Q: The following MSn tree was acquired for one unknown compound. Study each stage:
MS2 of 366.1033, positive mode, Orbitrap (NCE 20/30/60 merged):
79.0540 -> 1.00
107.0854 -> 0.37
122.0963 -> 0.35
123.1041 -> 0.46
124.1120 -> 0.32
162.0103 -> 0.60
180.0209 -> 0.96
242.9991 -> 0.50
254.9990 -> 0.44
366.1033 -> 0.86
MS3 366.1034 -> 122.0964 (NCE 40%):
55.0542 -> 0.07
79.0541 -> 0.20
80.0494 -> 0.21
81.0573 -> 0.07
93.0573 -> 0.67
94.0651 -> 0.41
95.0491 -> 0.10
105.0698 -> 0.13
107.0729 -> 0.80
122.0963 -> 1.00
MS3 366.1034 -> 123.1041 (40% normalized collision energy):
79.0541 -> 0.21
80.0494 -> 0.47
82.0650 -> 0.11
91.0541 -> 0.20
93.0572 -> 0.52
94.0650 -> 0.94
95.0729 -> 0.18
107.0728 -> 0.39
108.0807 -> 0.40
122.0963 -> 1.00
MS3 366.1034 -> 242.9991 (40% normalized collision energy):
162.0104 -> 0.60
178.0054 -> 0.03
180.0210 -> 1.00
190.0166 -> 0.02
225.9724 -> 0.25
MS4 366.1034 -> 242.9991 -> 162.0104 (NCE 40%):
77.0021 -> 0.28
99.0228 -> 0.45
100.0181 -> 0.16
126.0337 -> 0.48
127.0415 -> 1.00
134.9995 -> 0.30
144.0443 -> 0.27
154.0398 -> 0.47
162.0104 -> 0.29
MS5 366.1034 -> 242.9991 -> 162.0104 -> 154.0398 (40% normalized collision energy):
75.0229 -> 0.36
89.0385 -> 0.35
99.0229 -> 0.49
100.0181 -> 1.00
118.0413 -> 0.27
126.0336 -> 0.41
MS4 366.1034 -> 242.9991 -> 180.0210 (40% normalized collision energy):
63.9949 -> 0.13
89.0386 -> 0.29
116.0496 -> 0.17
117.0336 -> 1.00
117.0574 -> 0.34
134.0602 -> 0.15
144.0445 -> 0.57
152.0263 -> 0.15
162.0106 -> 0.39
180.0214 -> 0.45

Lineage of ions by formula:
C17H21ClN3O2S+ -(C9H9ClN2O2S)-> C8H12N+
C17H21ClN3O2S+ -(C9H8ClN2O2S)-> C8H13N+
C17H21ClN3O2S+ -(C8H13N)-> C9H8ClN2O2S+ -(H3NO2S)-> C9H5ClN+
1. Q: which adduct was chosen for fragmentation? [M+H]+
2. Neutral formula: C17H20ClN3O2S
3. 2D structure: NCC1CN(S(=O)(=O)c2cccc3c(Cl)ccnc23)C2(CCC2)C1
